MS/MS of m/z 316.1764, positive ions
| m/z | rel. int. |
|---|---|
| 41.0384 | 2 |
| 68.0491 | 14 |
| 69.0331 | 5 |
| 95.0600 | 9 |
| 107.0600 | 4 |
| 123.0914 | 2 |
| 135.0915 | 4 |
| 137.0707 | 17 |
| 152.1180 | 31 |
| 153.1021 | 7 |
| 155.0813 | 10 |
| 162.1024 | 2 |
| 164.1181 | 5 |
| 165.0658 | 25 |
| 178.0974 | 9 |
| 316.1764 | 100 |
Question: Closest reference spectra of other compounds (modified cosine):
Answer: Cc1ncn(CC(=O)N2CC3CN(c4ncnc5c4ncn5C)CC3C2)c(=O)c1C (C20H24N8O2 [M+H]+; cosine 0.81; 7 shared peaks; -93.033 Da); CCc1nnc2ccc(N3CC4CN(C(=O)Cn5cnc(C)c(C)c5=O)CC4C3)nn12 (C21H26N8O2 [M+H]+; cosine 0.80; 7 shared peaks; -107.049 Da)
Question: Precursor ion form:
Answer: [M+H]+
Question: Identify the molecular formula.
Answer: C16H21N5O2
Question: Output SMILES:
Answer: N1(C(=O)Cn2cnc(C)c(C)c2=O)CC(Cn2cc(C)cn2)C1
Question: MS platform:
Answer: Orbitrap ID-X
Question: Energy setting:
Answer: merged NCE 20/45/60
